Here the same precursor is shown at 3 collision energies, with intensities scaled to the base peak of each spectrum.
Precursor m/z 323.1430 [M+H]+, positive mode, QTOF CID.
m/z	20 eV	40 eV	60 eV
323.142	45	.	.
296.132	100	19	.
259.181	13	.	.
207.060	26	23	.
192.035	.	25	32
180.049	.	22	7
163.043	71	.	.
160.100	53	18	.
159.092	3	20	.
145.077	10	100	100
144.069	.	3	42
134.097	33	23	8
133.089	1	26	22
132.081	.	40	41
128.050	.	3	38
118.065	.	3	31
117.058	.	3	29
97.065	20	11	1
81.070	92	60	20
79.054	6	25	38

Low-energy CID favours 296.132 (C15H22NO3S+), whereas high-energy CID favours 145.077 (C9H9N2+).
Fragments	296.132 C15H22NO3S+; 207.060 C10H11N2OS+; 192.035 C9H8N2OS+; 180.049 C9H10NOS+; 163.043 C6H11O3S+; 160.100 C10H12N2+; 159.092 C10H11N2+; 145.077 C9H9N2+
Formula	C16H22N2O3S
Smiles	CC(C)(C#N)c1ccc(NS(=O)(=O)CC2CCCCO2)cc1
